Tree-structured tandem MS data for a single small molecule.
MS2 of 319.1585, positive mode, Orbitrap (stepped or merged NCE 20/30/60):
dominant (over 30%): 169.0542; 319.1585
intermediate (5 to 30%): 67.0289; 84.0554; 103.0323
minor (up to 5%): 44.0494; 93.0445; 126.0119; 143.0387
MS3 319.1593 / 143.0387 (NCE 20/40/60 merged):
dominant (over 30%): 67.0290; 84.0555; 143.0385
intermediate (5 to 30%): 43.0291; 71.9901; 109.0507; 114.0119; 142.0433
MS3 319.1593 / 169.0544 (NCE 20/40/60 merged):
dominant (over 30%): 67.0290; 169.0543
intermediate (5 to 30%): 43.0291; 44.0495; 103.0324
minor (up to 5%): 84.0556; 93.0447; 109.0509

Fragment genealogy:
C16H23N4OS+, minus C12H16O gives C4H7N4S+
C16H23N4OS+, minus C10H14O gives C6H9N4S+
How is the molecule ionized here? [M+H]+. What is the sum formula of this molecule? C16H22N4OS. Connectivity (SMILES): Cc1ccc(C(C)C)c(OCCSc2nc(N)cc(N)n2)c1. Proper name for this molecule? 6-amino-2-{[2-(2-isopropyl-5-methylphenoxy)ethyl]sulfanyl}-4-pyrimidinylamine.
